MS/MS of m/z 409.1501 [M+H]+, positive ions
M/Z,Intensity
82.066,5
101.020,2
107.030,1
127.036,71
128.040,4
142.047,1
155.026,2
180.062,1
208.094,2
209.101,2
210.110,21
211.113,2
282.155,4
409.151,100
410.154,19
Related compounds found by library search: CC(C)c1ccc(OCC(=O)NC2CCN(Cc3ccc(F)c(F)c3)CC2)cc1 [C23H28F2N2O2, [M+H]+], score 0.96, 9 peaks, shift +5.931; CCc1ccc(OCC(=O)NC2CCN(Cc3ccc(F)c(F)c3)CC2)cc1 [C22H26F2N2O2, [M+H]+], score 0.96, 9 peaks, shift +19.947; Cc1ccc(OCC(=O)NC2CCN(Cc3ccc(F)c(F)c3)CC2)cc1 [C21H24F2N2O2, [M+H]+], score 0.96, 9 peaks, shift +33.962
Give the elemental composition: C21H23ClF2N2O2
Moieties: amide, tertiary amine, benzene ring, piperidine, aryl fluoride, aryl chloride
Write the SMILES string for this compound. CC(Oc1ccccc1Cl)C(=O)NC1CCN(Cc2ccc(F)c(F)c2)CC1
Molecule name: 2-(2-chlorophenoxy)-N-{1-[(3,4-difluorophenyl)methyl]piperidin-4-yl}propanamide
Which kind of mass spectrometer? Bruker timsTOF Pro 2
Energy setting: stepped 20/40/60 eV
CCS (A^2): 193.4
